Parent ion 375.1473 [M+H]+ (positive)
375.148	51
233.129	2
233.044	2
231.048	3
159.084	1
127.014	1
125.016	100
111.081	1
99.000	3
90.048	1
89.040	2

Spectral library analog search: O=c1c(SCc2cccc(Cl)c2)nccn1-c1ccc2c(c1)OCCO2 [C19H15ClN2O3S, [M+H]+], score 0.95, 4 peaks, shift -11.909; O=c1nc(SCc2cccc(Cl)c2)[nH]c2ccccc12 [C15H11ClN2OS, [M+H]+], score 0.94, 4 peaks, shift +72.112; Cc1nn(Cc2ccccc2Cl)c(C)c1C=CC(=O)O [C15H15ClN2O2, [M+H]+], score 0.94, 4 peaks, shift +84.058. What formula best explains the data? C20H23ClN2O3. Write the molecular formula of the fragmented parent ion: C20H24ClN2O3+. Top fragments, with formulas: 125.016 C7H6Cl+. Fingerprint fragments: 125.016 = chlorobenzyl. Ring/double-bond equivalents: 10. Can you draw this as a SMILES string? CC1(C)CC(NC(=O)c2ccc(=O)n(Cc3ccccc3Cl)c2)CCO1. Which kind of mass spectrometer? Bruker timsTOF Pro 2. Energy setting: stepped 20/40/60 eV. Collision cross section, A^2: 196.3.
